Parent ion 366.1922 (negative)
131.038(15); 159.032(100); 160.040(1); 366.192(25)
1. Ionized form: [M-H]-
2. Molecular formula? C20H25N5O2
3. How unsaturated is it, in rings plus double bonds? 11
4. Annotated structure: O=c1ccc2cc(OCCCCc3nnnn3C3CCCCC3)ccc2[nH]1
5. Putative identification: 3,4-Dehydro Cilostazol
6. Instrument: Orbitrap ID-X, MSn scans merged into one pseudo-MS2
7. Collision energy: stepped or merged NCE 20/30/40/60
